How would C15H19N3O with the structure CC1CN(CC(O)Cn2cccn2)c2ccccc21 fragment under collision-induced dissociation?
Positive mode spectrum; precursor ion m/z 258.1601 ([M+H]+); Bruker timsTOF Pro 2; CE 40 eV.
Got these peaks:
INTENSE (30-100%): 125.071 [C6H9N2O+]; 146.097 [C10H12N+]
MODERATE (5-30%): 81.045 [C4H5N2+]; 118.066 [C8H8N+]; 130.065 [C9H8N+]; 131.073 [C9H9N+]; 157.089 [C11H11N+]; 172.113 [C12H14N+]
Ion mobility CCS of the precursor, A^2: 156.4
